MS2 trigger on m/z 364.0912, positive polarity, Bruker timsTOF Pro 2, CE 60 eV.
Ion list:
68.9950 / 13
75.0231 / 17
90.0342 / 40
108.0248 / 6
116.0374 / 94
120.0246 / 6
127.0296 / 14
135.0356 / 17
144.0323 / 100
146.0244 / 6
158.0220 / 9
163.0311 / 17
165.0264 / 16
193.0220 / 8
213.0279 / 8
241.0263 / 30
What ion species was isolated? [M+H]+. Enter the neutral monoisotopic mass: 363.0831. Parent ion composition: C17H13F3N3O3+. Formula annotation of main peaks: 165.0264 C8H3F2N2+, 144.0323 C8H4N2O+, 116.0374 C7H4N2+, 90.0342 C6H4N+, 75.0231 C6H3+. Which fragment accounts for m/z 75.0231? C6H3+. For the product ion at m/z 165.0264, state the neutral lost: C9H10FNO3. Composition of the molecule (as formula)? C17H12F3N3O3. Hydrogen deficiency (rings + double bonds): 12. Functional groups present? amide; phenol; benzene ring; trifluoromethyl. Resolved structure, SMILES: Cc1ccc(O)c(NC(=O)c2ccc(-c3noc(C(F)(F)F)n3)cc2)c1.
